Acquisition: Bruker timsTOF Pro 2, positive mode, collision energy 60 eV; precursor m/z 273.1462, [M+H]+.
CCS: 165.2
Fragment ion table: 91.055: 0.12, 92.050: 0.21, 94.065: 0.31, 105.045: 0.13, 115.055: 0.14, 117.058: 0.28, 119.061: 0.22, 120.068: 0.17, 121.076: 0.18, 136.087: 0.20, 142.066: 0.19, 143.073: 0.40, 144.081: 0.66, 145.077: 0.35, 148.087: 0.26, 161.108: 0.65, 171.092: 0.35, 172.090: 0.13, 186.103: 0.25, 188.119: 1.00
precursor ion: C13H17N6O+
formula: C13H16N6O
smiles: OC1CN(c2cc(C3CC3)ncn2)CC1n1ccnn1
